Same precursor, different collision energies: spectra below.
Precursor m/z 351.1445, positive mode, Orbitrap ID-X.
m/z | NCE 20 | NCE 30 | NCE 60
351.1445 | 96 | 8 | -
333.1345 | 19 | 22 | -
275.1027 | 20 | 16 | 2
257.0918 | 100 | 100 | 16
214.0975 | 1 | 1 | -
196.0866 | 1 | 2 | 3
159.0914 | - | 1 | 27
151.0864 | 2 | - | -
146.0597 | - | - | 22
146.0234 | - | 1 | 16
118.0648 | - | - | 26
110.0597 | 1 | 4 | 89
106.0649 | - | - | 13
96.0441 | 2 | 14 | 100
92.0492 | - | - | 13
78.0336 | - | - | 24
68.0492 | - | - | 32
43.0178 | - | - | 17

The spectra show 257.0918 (C14H13N2O3+) as the strongest signal at low energy, with 96.0441 (C5H6NO+) taking its place at high energy.
ADDUCT: [M+H]+
FORMULA: C19H18N4O3
SMILES: Cc1noc(C)c1CC(=O)Nc1cccc(C(=O)Nc2ccccn2)c1
